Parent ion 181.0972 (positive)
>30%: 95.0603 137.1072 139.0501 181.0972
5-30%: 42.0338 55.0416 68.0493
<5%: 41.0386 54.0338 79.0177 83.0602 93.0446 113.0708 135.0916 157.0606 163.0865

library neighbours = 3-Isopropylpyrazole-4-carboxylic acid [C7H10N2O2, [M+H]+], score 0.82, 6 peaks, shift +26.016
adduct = [M+H]+
candidate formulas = C9H12N2O2 (+0.3 ppm)
formula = C9H12N2O2
precursor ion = C9H13N2O2+
fragments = 139.0501 C6H7N2O2+, 137.1072 C8H13N2+, 113.0708 C5H9N2O+, 95.0603 C5H7N2+, 41.0386 C3H5+
neutral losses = CO2 (carbon dioxide) to 137.1072
smiles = Cn1nc2c(c1C(=O)O)CCCC2
instrument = Orbitrap ID-X, MSn scans merged into one pseudo-MS2
collision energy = merged NCE 20/40/45/60
